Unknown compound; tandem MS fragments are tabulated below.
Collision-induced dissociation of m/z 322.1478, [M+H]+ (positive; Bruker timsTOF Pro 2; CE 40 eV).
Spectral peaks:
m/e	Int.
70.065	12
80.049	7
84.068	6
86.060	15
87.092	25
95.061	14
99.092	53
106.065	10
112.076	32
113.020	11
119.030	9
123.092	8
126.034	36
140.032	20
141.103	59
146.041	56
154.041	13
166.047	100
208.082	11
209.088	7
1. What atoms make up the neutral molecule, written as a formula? C15H17F2N5O
2. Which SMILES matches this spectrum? C(C)(=O)N1CCN(Cc2cn(-c3cc(F)ccc3F)nn2)CC1
